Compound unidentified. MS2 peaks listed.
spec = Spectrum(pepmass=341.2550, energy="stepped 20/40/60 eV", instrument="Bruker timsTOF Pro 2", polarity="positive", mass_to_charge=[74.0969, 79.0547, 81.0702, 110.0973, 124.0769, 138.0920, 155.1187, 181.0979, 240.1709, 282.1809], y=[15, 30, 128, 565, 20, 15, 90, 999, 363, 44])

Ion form [M+H]+; neutral M computed as 341.2550 - 1.0073 = 340.2477.
Q: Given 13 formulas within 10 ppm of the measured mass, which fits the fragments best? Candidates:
C17H32N4O3 +0.8 ppm, 100%
C10H32N10OS -1.2 ppm, 63%
C14H33FN4O4 -2.5 ppm, 46%
C12H33ClN8O +3.3 ppm, 63%
C13H28N10O +8.7 ppm, 100%
NOTE: C17H32N4O3 and C13H28N10O tie on coverage -> reporting C17H32N4O3 (+0.8 ppm, RDBE 4)
The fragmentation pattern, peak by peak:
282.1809 C14H24N3O3+, loss of C3H9N
240.1709 C12H22N3O2+, loss of C5H11NO
181.0979 C9H13N2O2+, loss of C8H20N2O
155.1187 C8H15N2O+, loss of C9H18N2O2
110.0973 C7H12N+, loss of C10H21N3O3
81.0702 C6H9+, loss of C11H24N4O3
79.0547 C6H7+, loss of C11H26N4O3
Fragmentation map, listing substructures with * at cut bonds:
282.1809 *C(=O)NC(=O)CNC1(C(=O)N(CC)CC)CCCCC1
240.1709 *C1(NCC(=O)NC(=O)NCCC)CCCCC1
155.1187 *NC(=O)CNC1(*)CCCCC1
110.0973 *CNC1(*)CCCCC1
Match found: C17H32N4O3 / C(C)N(CC)C(=O)C1(NCC(=O)NC(=O)NCCC)CCCCC1
